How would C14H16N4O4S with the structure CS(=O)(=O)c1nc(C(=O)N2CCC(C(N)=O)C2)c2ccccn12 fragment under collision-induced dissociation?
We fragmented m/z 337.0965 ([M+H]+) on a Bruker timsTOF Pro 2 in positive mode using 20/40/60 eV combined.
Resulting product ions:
337.097;14
223.018;100
145.040;9
144.032;7
141.067;4
117.045;8
116.038;7
104.037;3
90.034;3
Collision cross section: 173.2
